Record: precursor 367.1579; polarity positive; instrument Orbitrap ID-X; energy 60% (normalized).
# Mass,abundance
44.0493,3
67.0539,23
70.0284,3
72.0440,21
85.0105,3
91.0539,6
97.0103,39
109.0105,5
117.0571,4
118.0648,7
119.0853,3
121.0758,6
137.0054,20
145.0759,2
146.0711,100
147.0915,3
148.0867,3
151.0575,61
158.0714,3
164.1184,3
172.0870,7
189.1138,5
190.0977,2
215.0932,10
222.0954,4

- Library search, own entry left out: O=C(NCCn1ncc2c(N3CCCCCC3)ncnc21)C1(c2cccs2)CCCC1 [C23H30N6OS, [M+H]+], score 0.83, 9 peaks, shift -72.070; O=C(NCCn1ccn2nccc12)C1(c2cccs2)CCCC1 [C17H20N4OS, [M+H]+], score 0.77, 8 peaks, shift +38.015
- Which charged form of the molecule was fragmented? [M+H]+
- Monoisotopic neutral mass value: 366.1514
- Empirical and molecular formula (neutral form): C20H22N4OS
- What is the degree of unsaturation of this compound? 12
- List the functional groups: amide; pyridine; thiophene; pyrazole
- Compound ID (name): N-{2-[4-(pyridin-3-yl)-1H-pyrazol-1-yl]ethyl}-1-(thiophen-2-yl)cyclopentane-1-carboxamide
- Translate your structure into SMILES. O=C(NCCn1cc(-c2cccnc2)cn1)C1(c2cccs2)CCCC1
